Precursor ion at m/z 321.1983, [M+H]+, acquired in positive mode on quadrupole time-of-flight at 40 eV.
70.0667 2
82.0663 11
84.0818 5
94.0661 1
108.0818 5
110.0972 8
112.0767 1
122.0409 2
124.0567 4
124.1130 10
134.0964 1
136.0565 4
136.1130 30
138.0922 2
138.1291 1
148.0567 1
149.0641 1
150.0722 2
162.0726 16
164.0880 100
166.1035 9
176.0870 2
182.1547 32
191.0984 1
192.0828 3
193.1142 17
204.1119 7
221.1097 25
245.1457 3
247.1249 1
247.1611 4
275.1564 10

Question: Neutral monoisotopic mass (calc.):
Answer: 320.1900
Question: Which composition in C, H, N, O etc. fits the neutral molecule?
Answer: C18H25FN2O2
Question: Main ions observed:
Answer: 221.1097 C12H14FN2O+; 193.1142 C11H14FN2+; 182.1547 C11H20NO+; 164.0880 C10H11FN+; 162.0726 C10H9FN+
Question: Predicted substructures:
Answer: lactam, tertiary amine, benzene ring, piperidine, aryl fluoride
Question: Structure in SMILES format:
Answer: CCOC1CCN(C2CCCN(c3cccc(F)c3)C2=O)CC1
